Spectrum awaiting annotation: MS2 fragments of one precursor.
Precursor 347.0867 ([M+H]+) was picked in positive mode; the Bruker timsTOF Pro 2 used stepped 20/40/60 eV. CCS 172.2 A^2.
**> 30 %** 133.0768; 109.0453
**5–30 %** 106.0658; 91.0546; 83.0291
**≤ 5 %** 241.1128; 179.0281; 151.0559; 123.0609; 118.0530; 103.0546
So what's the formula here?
C17H15FN2O3S
In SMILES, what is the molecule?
Cc1ccc(-c2noc(CS(=O)(=O)Cc3cccc(F)c3)n2)cc1
